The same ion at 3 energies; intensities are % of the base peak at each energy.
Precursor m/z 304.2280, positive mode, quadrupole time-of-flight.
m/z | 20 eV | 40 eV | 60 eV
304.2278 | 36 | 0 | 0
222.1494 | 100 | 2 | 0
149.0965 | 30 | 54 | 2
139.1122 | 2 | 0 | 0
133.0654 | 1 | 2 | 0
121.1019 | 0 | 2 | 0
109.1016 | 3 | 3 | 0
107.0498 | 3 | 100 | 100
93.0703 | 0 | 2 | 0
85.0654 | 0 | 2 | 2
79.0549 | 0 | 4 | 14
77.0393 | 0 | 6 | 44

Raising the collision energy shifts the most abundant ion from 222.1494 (C13H20NO2+) to 107.0498 (C7H7O+).
adduct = [M+H]+
fragments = 222.1494 C13H20NO2+, 149.0965 C10H13O+, 107.0498 C7H7O+, 79.0549 C6H7+, 77.0393 C6H5+
formula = C19H29NO2
smiles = CC(C)Oc1cccc(CNC2CCOC3(CCCC3)C2)c1
